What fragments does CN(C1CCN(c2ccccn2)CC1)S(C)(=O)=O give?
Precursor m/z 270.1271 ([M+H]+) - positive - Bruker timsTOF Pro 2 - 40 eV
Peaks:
78.0340 12.3% = C5H4N+; 82.0653 2.4% = C5H8N+; 107.0612 100.0% = C6H7N2+; 119.0613 4.4% = C7H7N2+; 132.0688 2.3% = C8H8N2+; 133.0766 28.2% = C8H9N2+; 144.0818 2.7% = C10H10N+; 145.0773 5.1% = C9H9N2+; 146.0837 3.7% = C9H10N2+; 159.0924 5.6% = C10H11N2+; 161.1080 14.4% = C10H13N2+
